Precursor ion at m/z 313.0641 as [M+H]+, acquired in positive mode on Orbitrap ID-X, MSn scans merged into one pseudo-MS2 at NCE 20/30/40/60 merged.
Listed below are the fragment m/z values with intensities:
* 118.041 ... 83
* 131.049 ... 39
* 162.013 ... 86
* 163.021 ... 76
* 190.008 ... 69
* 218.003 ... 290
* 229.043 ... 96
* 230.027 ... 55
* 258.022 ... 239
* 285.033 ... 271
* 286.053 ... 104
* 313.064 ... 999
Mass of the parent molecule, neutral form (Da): 312.0569. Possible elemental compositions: C16H12N2O3S (-0.1 ppm), C9H17F4O3PS (-1.3 ppm), C13H16ClF3OS (+1.8 ppm); 39 CHNOPSFCl formulas within 5 ppm. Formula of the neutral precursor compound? C16H12N2O3S. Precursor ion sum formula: C16H13N2O3S+. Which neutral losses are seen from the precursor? CHN (hydrogen cyanide) to 286.053, C2H4 (ethylene) to 285.033. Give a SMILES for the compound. CCOc1ccc2cc(-c3csc(CC#N)n3)c(=O)oc2c1.
